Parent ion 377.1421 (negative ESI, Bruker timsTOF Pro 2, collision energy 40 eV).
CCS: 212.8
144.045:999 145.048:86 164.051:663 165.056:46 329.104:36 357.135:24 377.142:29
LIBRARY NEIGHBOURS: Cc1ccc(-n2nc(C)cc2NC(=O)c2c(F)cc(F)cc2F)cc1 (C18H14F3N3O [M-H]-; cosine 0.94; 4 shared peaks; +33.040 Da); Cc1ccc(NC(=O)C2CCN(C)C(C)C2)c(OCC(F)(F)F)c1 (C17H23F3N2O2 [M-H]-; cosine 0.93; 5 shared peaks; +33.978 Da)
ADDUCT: [M-H]-
NEUTRAL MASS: 378.1492
CANDIDATE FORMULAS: C21H19FN4O2 (+0.5 ppm), C24H18N4O (+3.5 ppm), C21H22N4OS (-5.4 ppm); 112 CHNOPSFCl formulas within 10 ppm
FORMULA: C21H19FN4O2
FRAGMENTS: 329.104 C19H13N4O2-, 164.051 C9H7FNO-, 144.045 C9H6NO-
RDBE: 14
GROUPS: amide; lactam; benzene ring; pyrazole; aryl fluoride
NAME: 7-fluoro-N-[1-methyl-3-(2-methylphenyl)-1H-pyrazol-5-yl]-2-oxo-1,2,3,4-tetrahydroquinoline-6-carboxamide
SMILES: Cc1ccccc1-c1cc(NC(=O)c2cc3c(cc2F)NC(=O)CC3)n(C)n1
